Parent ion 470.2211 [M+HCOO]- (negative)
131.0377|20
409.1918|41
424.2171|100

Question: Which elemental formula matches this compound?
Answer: C23H28FN5O2
Question: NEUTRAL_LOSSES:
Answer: CH2O2 (formic acid from the adduct) to 424.2171
Question: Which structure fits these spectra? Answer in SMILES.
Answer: CCc1ncnc(N(C)CC2CCN(C(=O)c3[nH]c4ccccc4c3OC)CC2)c1F
Question: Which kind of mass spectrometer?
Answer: Orbitrap ID-X, MSn scans merged into one pseudo-MS2
Question: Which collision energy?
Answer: merged NCE 15/20/40/60
